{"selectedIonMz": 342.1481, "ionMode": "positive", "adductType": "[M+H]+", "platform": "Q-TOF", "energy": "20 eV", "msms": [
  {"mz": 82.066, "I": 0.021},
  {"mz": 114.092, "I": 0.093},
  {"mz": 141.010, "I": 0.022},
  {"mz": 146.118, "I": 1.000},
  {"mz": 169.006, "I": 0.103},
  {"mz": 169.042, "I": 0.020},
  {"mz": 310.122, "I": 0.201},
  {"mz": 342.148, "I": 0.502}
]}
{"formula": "C17H24ClNO4", "smiles": "CCOc1c(Cl)cccc1CC(=O)N1CC(OC)CC1COC"}
